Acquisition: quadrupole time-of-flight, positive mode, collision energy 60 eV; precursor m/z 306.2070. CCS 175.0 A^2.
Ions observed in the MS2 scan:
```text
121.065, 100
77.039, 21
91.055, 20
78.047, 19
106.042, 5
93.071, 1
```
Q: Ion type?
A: [M+H]+
Q: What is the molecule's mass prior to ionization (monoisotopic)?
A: 305.1991
Q: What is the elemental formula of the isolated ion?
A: C18H28NO3+
Q: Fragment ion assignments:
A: 121.065 C8H9O+; 106.042 C7H6O+; 91.055 C7H7+; 78.047 C6H6+; 77.039 C6H5+
Q: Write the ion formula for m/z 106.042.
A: C7H6O+
Q: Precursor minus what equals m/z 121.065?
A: C10H19NO2
Q: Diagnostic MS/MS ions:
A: 121.065 = methoxybenzyl, 91.055 = benzyl/tropylium, 77.039 = phenyl
Q: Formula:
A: C18H27NO3
Q: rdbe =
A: 6
Q: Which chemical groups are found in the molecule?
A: alcohol, methoxy, tertiary amine, benzene ring, piperidine
Q: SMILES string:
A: CCOC1CC(O)C12CCN(Cc1ccc(OC)cc1)CC2
Q: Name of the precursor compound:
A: 3-ethoxy-7-[(4-methoxyphenyl)methyl]-7-azaspiro[3.5]nonan-1-ol
